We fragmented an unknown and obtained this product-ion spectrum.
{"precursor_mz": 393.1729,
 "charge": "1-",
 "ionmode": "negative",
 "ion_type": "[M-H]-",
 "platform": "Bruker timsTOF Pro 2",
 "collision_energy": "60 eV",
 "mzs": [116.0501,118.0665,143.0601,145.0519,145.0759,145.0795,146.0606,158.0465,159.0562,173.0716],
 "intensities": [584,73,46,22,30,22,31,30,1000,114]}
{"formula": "C22H23FN4O2", "groups": "amide; aniline nitrogen; benzene ring; pyrrolidine; pyrimidine; aryl fluoride", "smiles": "Cc1cccc2c(=O)n(CC(=O)NCC3CCN(c4ccc(F)cc4)C3)cnc12", "name": "N-{[1-(4-fluorophenyl)pyrrolidin-3-yl]methyl}-2-(8-methyl-4-oxo-3,4-dihydroquinazolin-3-yl)acetamide"}
